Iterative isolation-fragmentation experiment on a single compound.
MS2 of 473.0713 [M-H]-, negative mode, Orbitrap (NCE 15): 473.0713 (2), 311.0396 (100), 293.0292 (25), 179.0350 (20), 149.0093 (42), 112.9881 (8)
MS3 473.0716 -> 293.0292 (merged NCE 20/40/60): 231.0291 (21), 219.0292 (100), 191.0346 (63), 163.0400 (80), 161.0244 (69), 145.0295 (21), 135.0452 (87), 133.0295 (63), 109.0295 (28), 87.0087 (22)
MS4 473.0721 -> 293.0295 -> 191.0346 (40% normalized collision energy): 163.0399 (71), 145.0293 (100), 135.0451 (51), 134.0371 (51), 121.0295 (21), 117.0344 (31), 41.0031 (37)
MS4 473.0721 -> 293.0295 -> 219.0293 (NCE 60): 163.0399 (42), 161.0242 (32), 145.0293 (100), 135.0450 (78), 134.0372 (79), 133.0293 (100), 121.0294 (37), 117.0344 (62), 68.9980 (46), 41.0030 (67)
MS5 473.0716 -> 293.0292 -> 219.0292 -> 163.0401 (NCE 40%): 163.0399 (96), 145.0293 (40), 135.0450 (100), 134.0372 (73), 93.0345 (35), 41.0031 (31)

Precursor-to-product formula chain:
C22H17O12- -(C9H8O4)-> C13H9O8- -(C3H2O4)-> C10H7O4-
C22H17O12- -(C9H8O4)-> C13H9O8- -(C2H2O3)-> C11H7O5- -(C2O2)-> C9H7O3-
FORMULA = C22H18O12
CLASS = Tetracarboxylic acids and derivatives
NP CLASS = Shikimates and Phenylpropanoids / Phenylpropanoids (C6-C3)
NAME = Chicoric acid
SMILES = O=C(C=Cc1ccc(O)c(O)c1)OC(C(=O)O)C(OC(=O)C=Cc1ccc(O)c(O)c1)C(=O)O
REPORTED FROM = Echinacea purpurea, Echinacea pallida, among others
